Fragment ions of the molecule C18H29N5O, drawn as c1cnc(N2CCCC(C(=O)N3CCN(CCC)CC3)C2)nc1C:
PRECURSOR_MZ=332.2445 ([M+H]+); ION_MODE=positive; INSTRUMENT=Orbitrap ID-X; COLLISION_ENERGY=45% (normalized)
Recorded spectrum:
- Tall (above 30% of base peak): 176.1183, 204.1132
- Medium (5-30%): 129.1386, 122.0712, 148.0869
- Short (below 5%): 332.2443, 136.0869
